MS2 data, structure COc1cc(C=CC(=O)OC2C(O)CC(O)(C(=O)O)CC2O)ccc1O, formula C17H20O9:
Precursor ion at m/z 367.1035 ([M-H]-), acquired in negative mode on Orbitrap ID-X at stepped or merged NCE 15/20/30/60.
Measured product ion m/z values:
| m/z | rel. int. | ion |
|---|---|---|
| 59.0135 | 2 | C2H3O2- |
| 67.0186 | 6 | C4H3O- |
| 71.0136 | 2 | C3H3O2- |
| 93.0343 | 31 | C6H5O- |
| 111.0451 | 4 | C6H7O2- |
| 117.0345 | 2 | C8H5O- |
| 134.0372 | 24 | C8H6O2- |
| 137.0244 | 4 | C7H5O3- |
| 155.0350 | 5 | C7H7O4- |
| 173.0453 | 100 | C7H9O5- |
| 193.0502 | 19 | C10H9O4- |
| 367.1015 | 5 | C17H19O9- |
